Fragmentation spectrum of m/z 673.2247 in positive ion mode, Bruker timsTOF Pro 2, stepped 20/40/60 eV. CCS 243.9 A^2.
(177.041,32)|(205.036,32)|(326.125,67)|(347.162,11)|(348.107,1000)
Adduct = [2M+Na]+
Formula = C16H15N5O3
Precursor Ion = C32H30N10NaO6+
Fragments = 348.107 C16H15N5NaO3+, 205.036 C8H5N4O3+, 177.041 C7H5N4O2+
Smiles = Cc1cccc(NC(=O)Cn2c(-c3ncccn3)noc2=O)c1C
Name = N-(2,3-dimethylphenyl)-2-[5-oxo-3-(pyrimidin-2-yl)-4,5-dihydro-1,2,4-oxadiazol-4-yl]acetamide
